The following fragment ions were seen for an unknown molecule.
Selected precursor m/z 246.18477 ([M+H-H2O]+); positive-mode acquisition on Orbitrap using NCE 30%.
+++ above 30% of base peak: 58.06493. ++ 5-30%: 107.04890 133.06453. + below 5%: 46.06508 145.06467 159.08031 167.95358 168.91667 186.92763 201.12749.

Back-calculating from [M+H-H2O]+, 246.18477 + 17.0033 yields a neutral mass of 263.1881 Da.
4 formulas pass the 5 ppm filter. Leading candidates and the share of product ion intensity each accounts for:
C16H25NO2 -1.8 ppm, 97%
C9H22FN7O +4.1 ppm, 74%
Anyone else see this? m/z 107.04890 fits C7H7O+ from C16H25NO2 but nothing from C9H22FN7O.
Looks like C16H25NO2 is the answer: fragments fit, -1.8 ppm, RDBE 5.
Observed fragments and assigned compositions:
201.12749 C14H17O+, loss of dimethylamine or ethylamine (C2H7N)
159.08031 C11H11O+, loss of C5H13N
133.06453 C9H9O+, loss of C7H15N
107.04890 C7H7O+, loss of C9H17N
58.06493 C3H8N+, loss of C13H16O; dimethyliminium
Interpreted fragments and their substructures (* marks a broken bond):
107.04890 *C(*)c1ccc(O)cc1
58.06493 *CN(C)C
Solution: Desvenlafaxine (C16H25NO2), SMILES CN(C)CC(c1ccc(O)cc1)C1(O)CCCCC1.
